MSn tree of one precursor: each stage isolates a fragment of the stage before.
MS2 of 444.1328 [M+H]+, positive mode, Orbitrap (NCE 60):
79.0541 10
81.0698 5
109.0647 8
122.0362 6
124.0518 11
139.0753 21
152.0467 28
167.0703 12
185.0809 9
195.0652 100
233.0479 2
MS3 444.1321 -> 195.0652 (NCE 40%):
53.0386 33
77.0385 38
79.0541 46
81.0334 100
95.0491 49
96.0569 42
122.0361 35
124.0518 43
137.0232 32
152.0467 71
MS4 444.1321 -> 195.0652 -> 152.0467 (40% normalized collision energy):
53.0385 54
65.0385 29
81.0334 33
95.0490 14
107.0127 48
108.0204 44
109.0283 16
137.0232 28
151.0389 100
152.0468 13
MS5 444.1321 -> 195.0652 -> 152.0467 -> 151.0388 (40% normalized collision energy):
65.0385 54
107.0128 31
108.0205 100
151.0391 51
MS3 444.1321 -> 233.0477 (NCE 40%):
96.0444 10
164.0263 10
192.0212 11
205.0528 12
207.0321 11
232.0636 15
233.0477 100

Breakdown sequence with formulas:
C22H23ClN3O5+ -(C12H12ClN3O)-> C10H11O4+ -(C2H3O)-> C8H8O3+ -(H)-> C8H7O3+
C22H23ClN3O5+ -(C10H13NO4)-> C12H10ClN2O+
{"formula": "C22H22ClN3O5", "smiles": "COc1cc(C(=O)NCCn2nc(-c3ccc(Cl)cc3)ccc2=O)cc(OC)c1OC"}
